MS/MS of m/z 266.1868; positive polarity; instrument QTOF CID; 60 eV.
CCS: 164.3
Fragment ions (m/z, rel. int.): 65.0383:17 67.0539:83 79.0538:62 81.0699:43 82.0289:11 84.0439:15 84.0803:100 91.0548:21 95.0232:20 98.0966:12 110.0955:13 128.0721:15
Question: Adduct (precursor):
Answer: [M+H]+
Question: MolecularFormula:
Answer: C14H23N3O2
Question: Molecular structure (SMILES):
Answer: CC(O)CC1CCCCN1C(=O)CCn1ccnc1
